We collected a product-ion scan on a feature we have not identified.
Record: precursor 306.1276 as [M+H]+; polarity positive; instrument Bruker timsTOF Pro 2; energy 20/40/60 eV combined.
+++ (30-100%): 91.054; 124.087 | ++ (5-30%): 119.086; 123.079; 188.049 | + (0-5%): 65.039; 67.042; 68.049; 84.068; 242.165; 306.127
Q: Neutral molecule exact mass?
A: 305.1198
Q: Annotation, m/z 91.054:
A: C7H7+
Q: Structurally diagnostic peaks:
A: 91.054 = benzyl/tropylium
Q: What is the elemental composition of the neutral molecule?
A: C15H19N3O2S
Q: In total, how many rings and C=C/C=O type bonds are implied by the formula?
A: 8
Q: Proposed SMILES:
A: CCC(c1ccccc1)S(=O)(=O)Cc1nc(C2CC2)n[nH]1
